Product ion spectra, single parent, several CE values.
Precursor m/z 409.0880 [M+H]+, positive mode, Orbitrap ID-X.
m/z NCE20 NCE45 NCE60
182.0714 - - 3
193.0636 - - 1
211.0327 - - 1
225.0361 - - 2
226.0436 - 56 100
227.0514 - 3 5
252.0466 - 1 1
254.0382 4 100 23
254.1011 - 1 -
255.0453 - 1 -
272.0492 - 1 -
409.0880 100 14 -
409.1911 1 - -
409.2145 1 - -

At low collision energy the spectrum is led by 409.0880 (C21H18ClN4OS+); at high energy, 226.0436 (C12H8N3S+) takes over.
FRAGMENTS: 254.0382 C13H8N3OS+, 226.0436 C12H8N3S+
FORMULA: C21H17ClN4OS
SMILES: Nc1c(C(=O)NCCc2ccc(Cl)cc2)sc2nc(-c3ccncc3)ccc12
NAME: 3-amino-N-[2-(4-chlorophenyl)ethyl]-6-pyridin-4-ylthieno[2,3-b]pyridine-2-carboxamide
